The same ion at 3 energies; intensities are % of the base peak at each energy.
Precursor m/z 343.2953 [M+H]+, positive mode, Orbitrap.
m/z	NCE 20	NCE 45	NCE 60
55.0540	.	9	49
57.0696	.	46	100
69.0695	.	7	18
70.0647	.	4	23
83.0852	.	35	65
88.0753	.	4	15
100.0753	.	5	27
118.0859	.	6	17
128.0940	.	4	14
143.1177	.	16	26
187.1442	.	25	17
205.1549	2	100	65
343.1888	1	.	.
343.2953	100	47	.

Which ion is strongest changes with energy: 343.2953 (C19H39N2O3+) at the low end, 57.0696 (C4H9+) at the high end.
1. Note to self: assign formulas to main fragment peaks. 205.1549 C9H21N2O3+, 187.1442 C9H19N2O2+, 143.1177 C7H15N2O+, 128.0940 C6H12N2O+, 118.0859 C5H12NO2+, 100.0753 C5H10NO+, 88.0753 C4H10NO+, 83.0852 C6H11+
2. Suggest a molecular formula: C19H38N2O3
3. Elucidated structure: CC(C)(C)C1CCC(OCC(O)CN2CCN(CCO)CC2)CC1
